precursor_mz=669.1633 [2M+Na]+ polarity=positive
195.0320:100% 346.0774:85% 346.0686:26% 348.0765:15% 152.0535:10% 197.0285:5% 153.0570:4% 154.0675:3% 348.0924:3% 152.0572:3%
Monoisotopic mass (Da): 323.0875
Write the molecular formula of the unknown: C13H17N5OS2
Ion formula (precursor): C26H34N10NaO2S4+
Suggested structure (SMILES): Cc1nc2c(s1)C(N(C)CC(=O)Nc1nncs1)CCC2
Which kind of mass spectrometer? Bruker timsTOF Pro 2
Which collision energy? 20/40/60 eV combined
CCS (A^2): 254.4
